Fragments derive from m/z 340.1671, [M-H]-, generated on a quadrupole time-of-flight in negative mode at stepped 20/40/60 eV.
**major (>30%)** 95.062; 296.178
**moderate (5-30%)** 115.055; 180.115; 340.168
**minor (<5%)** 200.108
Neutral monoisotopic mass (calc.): 341.1739
Which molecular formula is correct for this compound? C19H23N3O3
Precursor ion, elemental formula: C19H22N3O3-
Substructure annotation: carboxylic acid, amide, benzene ring, pyrazole
Annotation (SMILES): CC(CC(=O)NC1CC(C(=O)O)c2ccccc21)n1nc(C)cc1C
